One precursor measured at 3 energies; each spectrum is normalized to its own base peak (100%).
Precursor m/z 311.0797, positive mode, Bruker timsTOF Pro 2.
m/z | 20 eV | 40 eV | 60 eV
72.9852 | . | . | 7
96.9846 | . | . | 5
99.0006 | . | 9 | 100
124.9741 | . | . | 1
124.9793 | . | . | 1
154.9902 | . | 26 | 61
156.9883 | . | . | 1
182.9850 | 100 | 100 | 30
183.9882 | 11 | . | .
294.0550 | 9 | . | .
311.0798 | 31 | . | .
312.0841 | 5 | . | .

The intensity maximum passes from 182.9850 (C8H4ClO3+) at low energy to 99.0006 (C5H4Cl+) at high energy.
1. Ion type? [M+H]+
2. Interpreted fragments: 182.9850 C8H4ClO3+, 154.9902 C7H4ClO2+, 99.0006 C5H4Cl+
3. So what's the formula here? C14H15ClN2O4
4. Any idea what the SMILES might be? CC1CN(C(=O)c2cc(Cl)c3c(c2)OCO3)CC1C(N)=O
